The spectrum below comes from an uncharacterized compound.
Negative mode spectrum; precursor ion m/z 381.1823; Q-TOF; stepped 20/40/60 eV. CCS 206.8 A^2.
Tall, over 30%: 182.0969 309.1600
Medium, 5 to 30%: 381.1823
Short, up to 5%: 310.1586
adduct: [M-H]-
formula: C22H26N2O4
smiles: Cc1ccc2nc(C3CC3)cc(C(=O)N(CCC(=O)O)CC3CCCO3)c2c1
